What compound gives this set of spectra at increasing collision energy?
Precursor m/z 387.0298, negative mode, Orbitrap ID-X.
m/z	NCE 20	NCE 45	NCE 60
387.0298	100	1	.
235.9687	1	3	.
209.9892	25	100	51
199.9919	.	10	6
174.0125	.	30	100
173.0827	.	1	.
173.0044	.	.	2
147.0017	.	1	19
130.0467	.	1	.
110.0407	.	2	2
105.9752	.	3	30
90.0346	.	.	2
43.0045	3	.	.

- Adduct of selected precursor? [M-H]-
- Annotate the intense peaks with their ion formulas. 209.9892 C8H5ClN3S-; 199.9919 C9H2N3OS-
- Give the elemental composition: C15H12ClF3N4OS
- Molecular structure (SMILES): O=C(Nc1cnc(-c2ccc(Cl)s2)nc1)N1CC2CC2(C(F)(F)F)C1
